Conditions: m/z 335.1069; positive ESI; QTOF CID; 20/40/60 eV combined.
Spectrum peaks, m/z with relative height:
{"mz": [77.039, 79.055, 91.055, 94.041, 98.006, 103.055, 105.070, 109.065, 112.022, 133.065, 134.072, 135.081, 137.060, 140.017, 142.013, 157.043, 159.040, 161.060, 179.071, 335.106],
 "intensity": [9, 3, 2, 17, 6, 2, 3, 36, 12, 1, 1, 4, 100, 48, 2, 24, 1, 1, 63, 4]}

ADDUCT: [M+H]+
FORMULA: C16H18N2O4S
SMILES: COc1ccc(C(CC(=O)O)NC(=O)CCc2nccs2)cc1
